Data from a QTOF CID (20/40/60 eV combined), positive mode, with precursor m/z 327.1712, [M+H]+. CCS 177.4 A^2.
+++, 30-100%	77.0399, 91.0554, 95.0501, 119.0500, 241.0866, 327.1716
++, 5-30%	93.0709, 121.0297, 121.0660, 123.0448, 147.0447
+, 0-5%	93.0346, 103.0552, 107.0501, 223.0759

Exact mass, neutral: 326.1630
Molecular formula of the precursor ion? C19H23N2O3+
Annotated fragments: 241.0866 C15H13O3+; 119.0500 C8H7O+; 95.0501 C6H7O+; 91.0554 C7H7+; 77.0399 C6H5+
Annotate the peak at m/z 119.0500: C8H7O+
If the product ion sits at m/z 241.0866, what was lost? C4H10N2
Diagnostic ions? 77.0399 = phenyl
Elemental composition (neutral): C19H22N2O3
Anyone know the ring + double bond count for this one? 10
Which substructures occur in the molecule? amide; primary amine; benzene ring; pyrrolidine
Give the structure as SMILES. C1CC(N)CN1C(=O)c1ccccc1OCCOc1ccccc1
Name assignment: 1-[2-(2-phenoxyethoxy)benzoyl]pyrrolidin-3-amine
